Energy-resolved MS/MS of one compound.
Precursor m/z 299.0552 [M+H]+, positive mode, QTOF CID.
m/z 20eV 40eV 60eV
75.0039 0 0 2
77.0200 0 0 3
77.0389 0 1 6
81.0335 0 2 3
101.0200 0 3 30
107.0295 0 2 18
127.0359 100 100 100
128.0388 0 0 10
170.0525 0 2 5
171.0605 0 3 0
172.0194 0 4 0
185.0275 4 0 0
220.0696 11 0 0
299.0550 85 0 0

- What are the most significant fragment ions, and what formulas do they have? 220.0696 C13H10F2O+; 127.0359 C7H5F2+; 107.0295 C7H4F+
- Formula: C14H12F2O3S
- Chemical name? 1,2-difluoro-3-[(4-methanesulfonylphenoxy)methyl]benzene
- Translate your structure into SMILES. CS(=O)(=O)c1ccc(OCc2cccc(F)c2F)cc1
